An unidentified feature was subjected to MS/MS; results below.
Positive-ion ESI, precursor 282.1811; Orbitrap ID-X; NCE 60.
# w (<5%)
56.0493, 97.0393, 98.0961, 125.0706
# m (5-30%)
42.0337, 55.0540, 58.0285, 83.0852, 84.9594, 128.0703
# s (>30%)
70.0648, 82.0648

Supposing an [M+H]+ ion, M works out to 282.1811 - 1.0073 = 281.1738 Da.
How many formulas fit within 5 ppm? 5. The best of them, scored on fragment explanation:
C12H25F2N3S +0.3 ppm, 88%
C14H23N3O3 -0.4 ppm, 97%
C9H24ClN7O +2.6 ppm, 72%
C8H24N7O2P +3.3 ppm, 95%
C11H24FN3O4 -4.5 ppm, 72%
Given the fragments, C14H23N3O3 is the most plausible formula (-0.4 ppm; RDBE 5).
Assigned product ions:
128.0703 C6H10NO2+, loss of C8H14N2O
125.0706 C6H9N2O+, loss of C8H15NO2
98.0961 C6H12N+, loss of C8H12N2O3
83.0852 C6H11+, loss of C8H13N3O3
82.0648 C5H8N+, loss of C9H16N2O3
70.0648 C4H8N+, loss of C10H16N2O3
58.0285 C2H4NO+, loss of C12H20N2O2
55.0540 C4H7+, loss of C10H17N3O3
42.0337 C2H4N+, loss of C12H20N2O3
The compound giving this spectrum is N-cyclohexyl-3-oxo-1-oxa-4,8-diazaspiro[4.5]decane-8-carboxamide, C14H23N3O3, SMILES O=C1COC2(CCN(C(=O)NC3CCCCC3)CC2)N1.
